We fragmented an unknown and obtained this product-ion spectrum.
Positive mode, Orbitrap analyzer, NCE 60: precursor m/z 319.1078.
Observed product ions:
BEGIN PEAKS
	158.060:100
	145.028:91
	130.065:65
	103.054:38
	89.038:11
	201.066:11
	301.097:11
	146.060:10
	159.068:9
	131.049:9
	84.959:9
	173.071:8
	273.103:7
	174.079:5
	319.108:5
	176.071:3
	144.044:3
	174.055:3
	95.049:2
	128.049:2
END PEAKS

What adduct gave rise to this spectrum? [M+H]+
Top-ranked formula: C19H14N2O3
Candidate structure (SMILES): O=C(NCc1cncc(-c2ccoc2)c1)c1cc2ccccc2o1
